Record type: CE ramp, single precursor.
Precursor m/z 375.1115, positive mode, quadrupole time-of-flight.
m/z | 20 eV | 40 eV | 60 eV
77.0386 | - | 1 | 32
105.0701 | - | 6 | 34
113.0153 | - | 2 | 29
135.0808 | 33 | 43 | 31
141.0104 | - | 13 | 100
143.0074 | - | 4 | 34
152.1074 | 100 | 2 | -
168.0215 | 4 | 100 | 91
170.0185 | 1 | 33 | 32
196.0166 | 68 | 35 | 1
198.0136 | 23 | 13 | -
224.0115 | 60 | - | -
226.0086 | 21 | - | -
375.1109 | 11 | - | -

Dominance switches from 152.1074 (C9H14NO+) to 141.0104 (C7H6ClO+) across the collision energy range.
- Adduct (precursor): [M+H]+
- Main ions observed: 224.0115 C10H7ClNO3+; 196.0166 C9H7ClNO2+; 168.0215 C8H7ClNO+; 152.1074 C9H14NO+; 141.0104 C7H6ClO+; 135.0808 C9H11O+; 113.0153 C6H6Cl+; 105.0701 C8H9+
- Formula: C19H19ClN2O4
- In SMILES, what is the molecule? COc1ccccc1CCNC(=O)CN1C(=O)COc2ccc(Cl)cc21
